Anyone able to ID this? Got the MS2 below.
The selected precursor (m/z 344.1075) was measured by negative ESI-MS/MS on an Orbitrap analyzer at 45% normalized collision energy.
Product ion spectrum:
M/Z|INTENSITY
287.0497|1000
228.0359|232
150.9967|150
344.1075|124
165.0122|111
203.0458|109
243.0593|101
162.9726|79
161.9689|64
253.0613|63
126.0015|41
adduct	[M-H]-
precursor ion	C17H18N3O3S-
formula	C17H19N3O3S
rdbe	10
groups	ester; amide; methoxy; tertiary amine; benzene ring; thiazole
smiles	CCN1CCc2nc(NC(=O)c3ccc(C(=O)OC)cc3)sc2C1
name	METHYL 4-({5-ETHYL-4H,5H,6H,7H-[1,3]THIAZOLO[5,4-C]PYRIDIN-2-YL}CARBAMOYL)BENZOATE
